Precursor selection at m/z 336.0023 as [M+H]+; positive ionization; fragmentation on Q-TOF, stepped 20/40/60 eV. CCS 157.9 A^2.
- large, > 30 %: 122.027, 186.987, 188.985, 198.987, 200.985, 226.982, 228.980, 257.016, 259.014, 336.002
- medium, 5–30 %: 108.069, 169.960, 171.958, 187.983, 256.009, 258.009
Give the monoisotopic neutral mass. 334.9939. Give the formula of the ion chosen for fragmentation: C10H15BrN3O3S+. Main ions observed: 257.016 C9H12BrN3O+; 226.982 C8H8BrN2O+; 198.987 C7H8BrN2+; 186.987 C6H8BrN2+; 122.027 C3H8NO2S+. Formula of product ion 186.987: C6H8BrN2+. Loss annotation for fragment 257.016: CH3O2S. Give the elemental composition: C10H14BrN3O3S. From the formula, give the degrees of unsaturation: 5. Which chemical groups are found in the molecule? amide; sulfonamide; pyridine; aryl bromide. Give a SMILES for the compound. Cc1ccnc(NC(=O)CN(C)S(C)(=O)=O)c1Br.
